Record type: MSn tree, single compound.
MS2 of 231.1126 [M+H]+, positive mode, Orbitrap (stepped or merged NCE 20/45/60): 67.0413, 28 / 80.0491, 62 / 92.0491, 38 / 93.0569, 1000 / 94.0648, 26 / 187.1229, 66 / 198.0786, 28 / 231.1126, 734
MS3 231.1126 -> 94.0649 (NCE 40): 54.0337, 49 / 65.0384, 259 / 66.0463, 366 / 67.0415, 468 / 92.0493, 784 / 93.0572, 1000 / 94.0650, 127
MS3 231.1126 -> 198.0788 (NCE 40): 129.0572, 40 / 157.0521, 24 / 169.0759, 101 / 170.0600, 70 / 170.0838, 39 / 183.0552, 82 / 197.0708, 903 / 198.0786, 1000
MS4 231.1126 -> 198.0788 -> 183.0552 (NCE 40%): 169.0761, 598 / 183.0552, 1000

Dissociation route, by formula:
C13H15N2O2+ -(C7H7NO2)-> C6H8N+
C13H15N2O2+ -(CH5O)-> C12H10N2O+ -(CH3)-> C11H7N2O+
FORMULA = C13H14N2O2
SMILES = Cc1cc(C(=O)O)c(C)n1Cc1ccncc1
